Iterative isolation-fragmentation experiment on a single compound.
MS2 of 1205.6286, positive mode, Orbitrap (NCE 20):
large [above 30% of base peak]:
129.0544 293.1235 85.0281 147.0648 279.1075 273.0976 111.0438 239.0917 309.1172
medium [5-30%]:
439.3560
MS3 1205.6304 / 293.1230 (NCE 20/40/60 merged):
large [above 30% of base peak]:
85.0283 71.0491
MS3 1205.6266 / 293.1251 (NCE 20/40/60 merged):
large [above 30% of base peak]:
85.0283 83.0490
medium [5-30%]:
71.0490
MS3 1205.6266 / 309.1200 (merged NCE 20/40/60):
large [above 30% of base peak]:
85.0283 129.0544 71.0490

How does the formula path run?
C59H97O25+, minus C47H76O17 gives C12H21O8+
C59H97O25+, minus C47H76O17 gives C12H21O8+
C59H97O25+, minus C47H76O16 gives C12H21O9+
1. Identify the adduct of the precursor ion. [M+H]+
2. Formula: C59H96O25
3. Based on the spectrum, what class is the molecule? Prenol lipids
4. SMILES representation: C=C(C)C1CCC2(C(=O)OC3OC(COC4OC(CO)C(OC5OC(C)C(O)C(O)C5O)C(O)C4O)C(O)C(O)C3O)CCC3(C)C(CCC4C5(C)CCC(OC6OCC(O)C(O)C6OC6OC(C)C(O)C(O)C6O)C(C)(C)C5CCC43C)C12
5. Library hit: Cussosaponin C
6. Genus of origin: Pulsatilla
